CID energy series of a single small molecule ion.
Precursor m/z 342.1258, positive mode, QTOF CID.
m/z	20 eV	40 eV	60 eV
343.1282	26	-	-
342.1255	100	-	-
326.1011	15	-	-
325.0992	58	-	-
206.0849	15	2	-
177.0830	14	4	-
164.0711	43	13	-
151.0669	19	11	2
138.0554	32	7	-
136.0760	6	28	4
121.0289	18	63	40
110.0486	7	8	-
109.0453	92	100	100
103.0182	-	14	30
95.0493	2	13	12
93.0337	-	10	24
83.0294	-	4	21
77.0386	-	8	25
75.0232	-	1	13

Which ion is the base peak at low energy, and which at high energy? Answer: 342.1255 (C18H17FN3O3+) and 109.0453 (C7H6F+), respectively.
ADDUCT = [M+H]+
FORMULA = C18H16FN3O3
SMILES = O=C(N)c1ccc(OC(C)c2nc(Cc3ccc(F)cc3)no2)cc1
